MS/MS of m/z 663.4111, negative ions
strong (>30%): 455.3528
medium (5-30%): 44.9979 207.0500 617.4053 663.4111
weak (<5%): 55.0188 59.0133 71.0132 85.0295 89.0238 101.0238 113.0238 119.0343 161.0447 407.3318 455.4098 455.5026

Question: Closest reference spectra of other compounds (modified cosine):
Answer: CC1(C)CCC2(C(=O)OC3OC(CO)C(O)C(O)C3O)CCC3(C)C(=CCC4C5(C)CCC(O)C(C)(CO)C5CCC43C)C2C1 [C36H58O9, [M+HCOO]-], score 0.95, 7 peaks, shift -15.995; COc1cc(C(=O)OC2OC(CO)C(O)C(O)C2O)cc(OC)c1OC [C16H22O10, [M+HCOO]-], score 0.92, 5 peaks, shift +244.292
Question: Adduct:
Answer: [M+HCOO]-
Question: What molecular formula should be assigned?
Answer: C36H58O8
Question: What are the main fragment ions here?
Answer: 617.4053 C36H57O8-; 455.3528 C30H47O3-; 407.3318 C29H43O-; 207.0500 C7H11O7-; 59.0133 C2H3O2-; 44.9979 CHO2-
Question: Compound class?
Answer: Lipids and lipid-like molecules > Prenol lipids
Question: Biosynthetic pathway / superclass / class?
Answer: Terpenoids; Triterpenoids; Oleanane triterpenoids
Question: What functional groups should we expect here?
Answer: ester, alcohol, glycoside
Question: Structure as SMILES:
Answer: CC1(C)CCC2(C(=O)OC3OC(CO)C(O)C(O)C3O)CCC3(C)C(=CCC4C5(C)CCC(O)C(C)(C)C5CCC43C)C2C1
Question: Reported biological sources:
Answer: Panax japonicus, Hemsleya macrosperma, Hemsleya graciliflora, Hemsleya chinensis and others
Question: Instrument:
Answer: Orbitrap ID-X, MSn scans merged into one pseudo-MS2
Question: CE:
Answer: stepped or merged NCE 20/30/40/60
